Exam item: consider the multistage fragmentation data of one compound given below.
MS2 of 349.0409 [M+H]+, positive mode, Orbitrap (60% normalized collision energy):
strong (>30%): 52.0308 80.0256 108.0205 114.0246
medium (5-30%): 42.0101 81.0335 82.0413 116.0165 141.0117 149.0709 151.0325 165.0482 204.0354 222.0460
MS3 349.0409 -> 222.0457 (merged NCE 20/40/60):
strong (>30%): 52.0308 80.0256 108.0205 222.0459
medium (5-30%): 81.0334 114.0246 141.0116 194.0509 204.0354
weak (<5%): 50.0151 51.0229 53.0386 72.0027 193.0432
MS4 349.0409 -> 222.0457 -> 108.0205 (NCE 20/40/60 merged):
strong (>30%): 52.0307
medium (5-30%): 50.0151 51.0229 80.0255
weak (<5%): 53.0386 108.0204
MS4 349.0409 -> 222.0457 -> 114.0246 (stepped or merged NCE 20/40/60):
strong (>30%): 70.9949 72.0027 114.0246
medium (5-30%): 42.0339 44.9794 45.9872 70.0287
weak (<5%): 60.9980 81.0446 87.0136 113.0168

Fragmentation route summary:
C16H14ClN2O3S+ -(C6H4ClO)-> C10H10N2O2S+ -(C4H6N2S)-> C6H4O2+
C16H14ClN2O3S+ -(C6H4ClO)-> C10H10N2O2S+ -(C6H4O2)-> C4H6N2S+
1. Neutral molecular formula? C16H13ClN2O3S
2. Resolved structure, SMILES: c1cccc(OCc2ccc(C(=O)Nc3ncc(C)s3)o2)c1Cl
